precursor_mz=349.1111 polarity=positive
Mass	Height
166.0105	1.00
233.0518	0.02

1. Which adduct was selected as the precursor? [M+H]+
2. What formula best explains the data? C16H14F2N4O3
3. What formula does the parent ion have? C16H15F2N4O3+
4. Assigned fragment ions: 166.0105 C8H2F2NO+
5. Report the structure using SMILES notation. COC1CC(c2nc(C)no2)N(C(=O)c2c(F)cc(C#N)cc2F)C1
6. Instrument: Bruker timsTOF Pro 2
7. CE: 40 eV
8. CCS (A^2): 177.6
